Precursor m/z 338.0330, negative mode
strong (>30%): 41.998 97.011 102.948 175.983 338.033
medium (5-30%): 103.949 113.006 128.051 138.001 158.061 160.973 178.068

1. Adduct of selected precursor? [M-H]-
2. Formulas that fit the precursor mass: C16H10N3O4P (-1.8 ppm), C12H15F2NO4S2 (-2.3 ppm), C10H15ClF4NO3P (-3.4 ppm), C10H15ClN3O6P (+4.7 ppm); 53 CHNOPSFCl formulas within 5 ppm
3. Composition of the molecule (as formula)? C12H15F2NO4S2
4. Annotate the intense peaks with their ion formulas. 41.998 CNO-
5. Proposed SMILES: Cc1ccsc1S(=O)(=O)NC(=O)C(F)(F)C1CCOCC1
6. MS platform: Orbitrap ID-X
7. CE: NCE 45%
